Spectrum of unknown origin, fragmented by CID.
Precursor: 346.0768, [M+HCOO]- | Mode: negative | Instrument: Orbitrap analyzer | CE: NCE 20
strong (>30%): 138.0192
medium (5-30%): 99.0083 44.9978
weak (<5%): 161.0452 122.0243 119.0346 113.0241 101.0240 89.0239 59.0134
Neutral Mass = 301.0798
Diagnostic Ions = 113.0241 = hexuronic-acid or hexose ring fragment
Formula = C12H15NO8
Smiles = O=[N+]([O-])c1ccccc1OC1OC(CO)C(O)C(O)C1O
